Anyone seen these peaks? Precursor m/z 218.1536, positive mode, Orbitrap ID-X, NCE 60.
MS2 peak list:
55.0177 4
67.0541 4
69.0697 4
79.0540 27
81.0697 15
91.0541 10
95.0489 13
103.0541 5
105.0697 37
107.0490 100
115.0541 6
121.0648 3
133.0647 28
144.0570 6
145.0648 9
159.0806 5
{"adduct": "[M+H-H2O]+", "formula": "C14H21NO2", "smiles": "NCC(c1ccc(O)cc1)C1(O)CCCCC1"}
